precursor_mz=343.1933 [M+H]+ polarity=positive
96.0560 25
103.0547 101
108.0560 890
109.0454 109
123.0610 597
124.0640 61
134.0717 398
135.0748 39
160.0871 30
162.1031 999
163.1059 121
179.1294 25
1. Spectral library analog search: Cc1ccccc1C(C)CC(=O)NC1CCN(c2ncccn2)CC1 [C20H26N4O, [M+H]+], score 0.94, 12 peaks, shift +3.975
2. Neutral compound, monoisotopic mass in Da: 342.1856
3. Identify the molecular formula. C19H23FN4O
4. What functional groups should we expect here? amide; benzene ring; piperidine; pyrimidine; aryl fluoride
5. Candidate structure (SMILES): CC(CC(=O)NC1CCN(c2ncccn2)CC1)c1cccc(F)c1
6. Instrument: Bruker timsTOF Pro 2
7. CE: 40 eV
8. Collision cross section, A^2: 172.0
